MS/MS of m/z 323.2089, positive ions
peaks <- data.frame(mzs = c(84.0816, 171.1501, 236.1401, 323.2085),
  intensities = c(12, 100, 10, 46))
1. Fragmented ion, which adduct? [M+H]+
2. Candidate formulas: C14H31N2O4P (-1.6 ppm), C16H26N4O3 (+3.5 ppm), C11H24F2N8O (-7.7 ppm); 18 CHNOPSFCl formulas within 10 ppm
3. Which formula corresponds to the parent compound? C16H26N4O3
4. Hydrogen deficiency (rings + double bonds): 6
5. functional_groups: tertiary amine; urea; morpholine; pyrrolidine
6. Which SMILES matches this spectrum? C1COCCN1CC1CCCN1C(=O)NCc1cc(CC)no1
7. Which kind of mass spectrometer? Bruker timsTOF Pro 2
8. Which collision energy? 20 eV
